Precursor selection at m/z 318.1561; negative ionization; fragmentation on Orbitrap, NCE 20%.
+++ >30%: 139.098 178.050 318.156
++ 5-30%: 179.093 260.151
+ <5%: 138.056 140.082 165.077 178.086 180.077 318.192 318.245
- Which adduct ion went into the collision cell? [M-H]-
- What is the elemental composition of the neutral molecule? C15H21N5O3
- What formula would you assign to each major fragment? 260.151 C13H18N5O-; 179.093 C8H11N4O-; 178.050 C9H8NO3-; 165.077 C7H9N4O-; 139.098 C6H11N4-
- Compute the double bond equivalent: 8
- Translate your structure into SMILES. COc1cn(CC(=O)Nc2n[nH]c(CC(C)C)n2)c(C)cc1=O
